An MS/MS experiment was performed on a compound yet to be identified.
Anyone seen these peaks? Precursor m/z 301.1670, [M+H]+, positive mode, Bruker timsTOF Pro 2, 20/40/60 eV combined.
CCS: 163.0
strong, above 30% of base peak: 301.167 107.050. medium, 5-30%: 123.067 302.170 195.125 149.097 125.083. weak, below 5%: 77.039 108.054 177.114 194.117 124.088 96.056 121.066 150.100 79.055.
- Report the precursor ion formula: C16H21N4O2+
- Fragment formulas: 195.125 C9H15N4O+, 149.097 C10H13O+, 125.083 C5H9N4+, 123.067 C5H7N4+, 107.050 C7H7O+
- Annotation, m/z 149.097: C10H13O+
- Seeing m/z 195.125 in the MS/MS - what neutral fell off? C7H6O
- What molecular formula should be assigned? C16H20N4O2
- Proposed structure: CC(C)(Cc1ccc(O)cc1)C(=O)N1CCn2ncnc2C1
